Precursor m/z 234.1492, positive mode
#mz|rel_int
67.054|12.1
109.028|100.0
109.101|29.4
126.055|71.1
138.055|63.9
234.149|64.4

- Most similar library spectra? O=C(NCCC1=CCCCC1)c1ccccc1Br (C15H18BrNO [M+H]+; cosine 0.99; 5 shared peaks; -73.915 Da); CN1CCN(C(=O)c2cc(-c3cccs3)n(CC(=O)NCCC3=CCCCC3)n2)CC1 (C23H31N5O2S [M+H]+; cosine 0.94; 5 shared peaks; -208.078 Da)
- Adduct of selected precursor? [M+H-H2O]+
- Top-ranked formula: C14H21NO3
- Top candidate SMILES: Cc1ccc(C(=O)NCC2(O)CCCCCC2)o1
- MS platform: Orbitrap ID-X
- CE: NCE 20%
